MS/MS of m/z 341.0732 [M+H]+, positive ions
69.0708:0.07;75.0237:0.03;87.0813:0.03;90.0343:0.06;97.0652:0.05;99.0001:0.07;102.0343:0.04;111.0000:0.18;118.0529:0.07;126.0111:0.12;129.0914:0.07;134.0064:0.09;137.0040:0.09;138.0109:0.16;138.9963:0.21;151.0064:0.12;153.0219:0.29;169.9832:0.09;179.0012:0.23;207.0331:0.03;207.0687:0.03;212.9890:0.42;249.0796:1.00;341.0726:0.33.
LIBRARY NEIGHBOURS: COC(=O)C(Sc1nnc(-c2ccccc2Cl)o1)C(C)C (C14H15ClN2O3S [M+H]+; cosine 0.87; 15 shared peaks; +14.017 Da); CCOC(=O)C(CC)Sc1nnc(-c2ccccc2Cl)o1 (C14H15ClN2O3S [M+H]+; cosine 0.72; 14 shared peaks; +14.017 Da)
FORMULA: C15H17ClN2O3S
FRAGMENTS: 212.9890 C8H6ClN2OS+, 179.0012 C8H4ClN2O+, 153.0219 C7H6ClN2+, 138.9963 C5H3N2OS+, 111.0000 C6H4Cl+
RDBE: 8
SMILES: CCCCC(Sc1nnc(-c2ccccc2Cl)o1)C(=O)OC
NAME: methyl 2-{[5-(2-chlorophenyl)-1,3,4-oxadiazol-2-yl]sulfanyl}hexanoate
INSTRUMENT: Bruker timsTOF Pro 2
COLLISION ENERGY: stepped 20/40/60 eV
CCS: 177.9
